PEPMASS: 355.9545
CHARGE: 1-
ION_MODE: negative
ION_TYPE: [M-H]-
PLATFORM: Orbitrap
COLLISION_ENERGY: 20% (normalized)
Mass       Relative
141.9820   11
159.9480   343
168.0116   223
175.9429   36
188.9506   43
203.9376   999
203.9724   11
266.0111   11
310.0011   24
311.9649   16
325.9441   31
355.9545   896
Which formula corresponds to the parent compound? C14H9Cl2NO4S
Which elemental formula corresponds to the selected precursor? C14H8Cl2NO4S-
Determine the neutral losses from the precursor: CH2O (formaldehyde) to 325.9441
Groups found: amide, sulfone, phenol, benzene ring, aryl chloride
Name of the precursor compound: Dotinurad
SMILES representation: O=C(c1cc(Cl)c(O)c(Cl)c1)N1CS(=O)(=O)c2ccccc21
